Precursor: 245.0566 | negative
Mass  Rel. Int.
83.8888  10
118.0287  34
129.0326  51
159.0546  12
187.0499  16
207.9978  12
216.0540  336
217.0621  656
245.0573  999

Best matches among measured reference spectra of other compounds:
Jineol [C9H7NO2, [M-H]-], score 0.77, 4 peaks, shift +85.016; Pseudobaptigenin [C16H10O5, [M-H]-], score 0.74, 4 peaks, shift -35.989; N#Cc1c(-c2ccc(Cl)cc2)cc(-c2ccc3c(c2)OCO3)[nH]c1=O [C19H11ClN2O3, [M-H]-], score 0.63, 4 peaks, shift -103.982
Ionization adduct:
[M-H]-
Calculate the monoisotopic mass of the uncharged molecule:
246.0641
Proposed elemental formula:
C12H10N2O4
Product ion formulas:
217.0621 C11H9N2O3-, 216.0540 C11H8N2O3-
What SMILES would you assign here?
COC(=O)c1cc(-c2ccc3c(c2)OCO3)[nH]n1
MS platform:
Bruker timsTOF Pro 2
Which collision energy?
20 eV
